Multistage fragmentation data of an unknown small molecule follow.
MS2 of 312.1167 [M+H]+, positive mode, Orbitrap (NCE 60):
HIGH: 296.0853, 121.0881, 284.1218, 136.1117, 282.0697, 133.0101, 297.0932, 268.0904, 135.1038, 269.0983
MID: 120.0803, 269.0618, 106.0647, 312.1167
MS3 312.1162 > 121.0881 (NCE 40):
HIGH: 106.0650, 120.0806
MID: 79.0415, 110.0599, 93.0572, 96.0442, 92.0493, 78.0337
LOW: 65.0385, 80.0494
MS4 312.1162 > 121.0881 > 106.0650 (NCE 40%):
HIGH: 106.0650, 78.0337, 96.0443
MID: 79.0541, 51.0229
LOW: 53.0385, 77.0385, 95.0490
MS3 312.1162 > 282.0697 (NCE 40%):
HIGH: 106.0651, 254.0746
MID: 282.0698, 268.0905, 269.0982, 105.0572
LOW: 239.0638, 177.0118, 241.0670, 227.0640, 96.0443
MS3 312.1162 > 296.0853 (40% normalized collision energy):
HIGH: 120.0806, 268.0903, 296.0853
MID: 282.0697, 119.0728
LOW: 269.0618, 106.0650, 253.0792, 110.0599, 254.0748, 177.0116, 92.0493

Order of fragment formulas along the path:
C17H18N3OS+ -(C9H7N2OS)-> C8H11N+ -(CH3)-> C7H8N+
C17H18N3OS+ -(C2H6)-> C15H12N3OS+
C17H18N3OS+ -(CH4)-> C16H14N3OS+
Question: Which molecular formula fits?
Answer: C17H17N3OS
Question: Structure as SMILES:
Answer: CC(C)(C)c1cc(C(=O)Nc2nc3ccccc3s2)ccn1
